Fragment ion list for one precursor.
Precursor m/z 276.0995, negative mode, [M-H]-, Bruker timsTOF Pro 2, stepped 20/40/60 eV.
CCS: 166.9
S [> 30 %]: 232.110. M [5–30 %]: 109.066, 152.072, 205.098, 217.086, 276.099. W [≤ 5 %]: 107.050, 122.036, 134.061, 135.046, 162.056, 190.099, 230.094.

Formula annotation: C13H15N3O4. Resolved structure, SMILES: Cc1oc(C)c(C(=O)Nc2cnn(CC(=O)O)c2)c1C.
